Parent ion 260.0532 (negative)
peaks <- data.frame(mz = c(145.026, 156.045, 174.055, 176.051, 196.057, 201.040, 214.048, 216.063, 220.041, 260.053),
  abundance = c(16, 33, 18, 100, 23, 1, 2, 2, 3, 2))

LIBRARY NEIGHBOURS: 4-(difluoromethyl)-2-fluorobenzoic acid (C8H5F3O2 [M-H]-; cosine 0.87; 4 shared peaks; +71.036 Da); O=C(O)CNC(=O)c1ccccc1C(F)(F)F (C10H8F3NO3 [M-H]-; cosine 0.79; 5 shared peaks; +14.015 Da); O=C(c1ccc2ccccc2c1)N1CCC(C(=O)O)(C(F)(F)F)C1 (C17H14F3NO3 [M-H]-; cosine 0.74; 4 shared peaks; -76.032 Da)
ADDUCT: [M-H]-
NEUTRAL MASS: 261.0613
CANDIDATE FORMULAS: C9H15N3O2S2 (-0.4 ppm), C5H11F3N5O2P (+0.9 ppm), C8H15Cl2F2N3 (-2.4 ppm), C11H10F3NO3 (-3.1 ppm); 17 CHNOPSFCl formulas within 5 ppm
FORMULA: C11H10F3NO3
NAME: 2-{N-methyl-1-[3-(trifluoromethyl)phenyl]formamido}acetic acid
SMILES: FC(F)(F)c1cccc(C(=O)N(C)CC(=O)O)c1
INSTRUMENT: Orbitrap ID-X
COLLISION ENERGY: NCE 30%
